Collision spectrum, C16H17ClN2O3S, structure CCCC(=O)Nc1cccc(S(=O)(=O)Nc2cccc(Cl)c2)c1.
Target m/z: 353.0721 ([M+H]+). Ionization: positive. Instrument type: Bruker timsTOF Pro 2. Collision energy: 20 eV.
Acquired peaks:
MAJOR [> 30 %] at m/z 127.0186 162.0916.
MODERATE [5–30 %] at m/z 156.0115 226.0535 289.1100 353.0722.
